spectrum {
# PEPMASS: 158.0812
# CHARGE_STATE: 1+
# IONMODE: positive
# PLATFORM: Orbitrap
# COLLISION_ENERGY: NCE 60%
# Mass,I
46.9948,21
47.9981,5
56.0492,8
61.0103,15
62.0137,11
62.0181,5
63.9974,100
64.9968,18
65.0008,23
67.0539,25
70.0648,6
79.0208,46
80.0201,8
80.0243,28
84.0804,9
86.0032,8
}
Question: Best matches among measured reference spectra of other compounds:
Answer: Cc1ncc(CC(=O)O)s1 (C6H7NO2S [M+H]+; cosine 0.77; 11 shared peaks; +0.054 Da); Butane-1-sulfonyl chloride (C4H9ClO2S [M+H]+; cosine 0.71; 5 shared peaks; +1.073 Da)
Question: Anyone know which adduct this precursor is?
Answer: [M+H]+
Question: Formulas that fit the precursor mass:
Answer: C7H11NO3 (+0.2 ppm)
Question: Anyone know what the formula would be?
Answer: C7H11NO3
Question: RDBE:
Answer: 3
Question: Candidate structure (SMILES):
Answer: O=C1CCCCC(C(=O)O)N1
Question: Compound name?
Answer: 7-oxoazepane-2-carboxylic acid
